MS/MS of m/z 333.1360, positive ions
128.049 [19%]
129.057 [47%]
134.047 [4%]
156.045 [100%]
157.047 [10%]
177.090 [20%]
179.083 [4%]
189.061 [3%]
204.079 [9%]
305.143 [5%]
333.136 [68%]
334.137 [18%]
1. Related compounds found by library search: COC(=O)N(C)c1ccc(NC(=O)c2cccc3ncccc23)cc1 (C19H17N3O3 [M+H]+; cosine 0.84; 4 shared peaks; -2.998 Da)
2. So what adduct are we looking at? [M+H]+
3. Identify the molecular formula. C19H16N4O2
4. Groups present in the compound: amide, benzene ring, pyridine
5. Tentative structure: CN(C)c1nc2cc(NC(=O)c3ccc4ncccc4c3)ccc2o1
6. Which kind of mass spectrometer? Bruker timsTOF Pro 2
7. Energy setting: 40 eV
8. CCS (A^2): 266.3
